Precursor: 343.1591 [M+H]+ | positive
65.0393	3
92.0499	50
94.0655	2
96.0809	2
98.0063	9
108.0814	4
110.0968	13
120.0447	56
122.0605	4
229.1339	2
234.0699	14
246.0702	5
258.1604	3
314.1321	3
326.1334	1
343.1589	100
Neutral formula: C18H22N4OS. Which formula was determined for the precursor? C18H23N4OS+. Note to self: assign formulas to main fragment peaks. 234.0699 C11H12N3OS+, 120.0447 C7H6NO+, 110.0968 C7H12N+, 98.0063 C4H4NS+, 92.0499 C6H6N+. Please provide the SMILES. Cc1cncc(C(=O)N(Cc2nccs2)C2CC23CCNCC3)c1. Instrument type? Bruker timsTOF Pro 2. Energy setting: stepped 20/40/60 eV. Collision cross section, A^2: 182.4.
